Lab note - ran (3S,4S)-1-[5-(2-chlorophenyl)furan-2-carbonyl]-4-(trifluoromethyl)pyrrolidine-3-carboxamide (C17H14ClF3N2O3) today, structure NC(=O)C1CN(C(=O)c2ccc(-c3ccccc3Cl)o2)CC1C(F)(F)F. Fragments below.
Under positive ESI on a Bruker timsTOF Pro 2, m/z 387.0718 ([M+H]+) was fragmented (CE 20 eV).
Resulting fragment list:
149.0161:2 166.0481:11 205.0058:100 209.0542:45 370.0457:4 387.0726:89
Ion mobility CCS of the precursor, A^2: 181.7
